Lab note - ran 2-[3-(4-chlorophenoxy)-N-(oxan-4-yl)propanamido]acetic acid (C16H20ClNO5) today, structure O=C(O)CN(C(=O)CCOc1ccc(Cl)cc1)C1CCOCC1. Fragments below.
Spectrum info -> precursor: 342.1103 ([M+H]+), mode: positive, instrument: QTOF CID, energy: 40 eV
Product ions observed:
141.010 100
88.039 43
183.021 29
160.097 22
113.015 22
111.000 16
85.064 15
76.039 8
77.039 8
67.054 7
114.091 6
137.016 5
70.065 4
155.026 3
165.010 2
139.006 2
Collision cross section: 183.9
